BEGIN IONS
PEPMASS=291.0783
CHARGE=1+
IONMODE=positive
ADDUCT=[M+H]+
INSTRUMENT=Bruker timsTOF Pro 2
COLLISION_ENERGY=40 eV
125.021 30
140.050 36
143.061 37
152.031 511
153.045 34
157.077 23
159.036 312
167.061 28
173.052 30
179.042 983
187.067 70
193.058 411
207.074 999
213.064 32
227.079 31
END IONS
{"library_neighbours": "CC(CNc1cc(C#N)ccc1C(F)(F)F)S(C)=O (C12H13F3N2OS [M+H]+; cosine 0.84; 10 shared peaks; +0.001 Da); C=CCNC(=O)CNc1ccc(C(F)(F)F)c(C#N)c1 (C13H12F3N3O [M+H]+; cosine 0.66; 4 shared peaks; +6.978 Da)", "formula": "C12H13F3N2OS", "smiles": "CC(CS(C)=O)Nc1cc(C#N)ccc1C(F)(F)F"}
